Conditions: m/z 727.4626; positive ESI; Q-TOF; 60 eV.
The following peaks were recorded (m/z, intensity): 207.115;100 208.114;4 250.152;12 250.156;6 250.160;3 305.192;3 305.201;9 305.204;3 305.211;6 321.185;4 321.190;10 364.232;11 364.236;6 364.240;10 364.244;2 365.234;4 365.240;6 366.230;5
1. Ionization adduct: [2M+H]+
2. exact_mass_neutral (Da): 363.2270
3. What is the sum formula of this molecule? C18H29N5O3
4. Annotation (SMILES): CCn1nc(C(=O)N2CCN(CC(=O)NC)CC2)c2c1C(C)OC(C)C2
